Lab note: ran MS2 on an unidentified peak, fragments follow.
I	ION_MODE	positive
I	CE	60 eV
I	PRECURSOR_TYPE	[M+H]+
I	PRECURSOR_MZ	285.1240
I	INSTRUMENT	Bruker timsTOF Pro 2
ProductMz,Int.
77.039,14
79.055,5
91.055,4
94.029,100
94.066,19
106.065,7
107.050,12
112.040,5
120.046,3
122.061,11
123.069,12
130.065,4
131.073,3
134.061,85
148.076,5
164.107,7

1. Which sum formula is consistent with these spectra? C16H16N2O3
2. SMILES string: Cc1ccc2c(c1)OC(C)CN2C(=O)c1ncccc1O
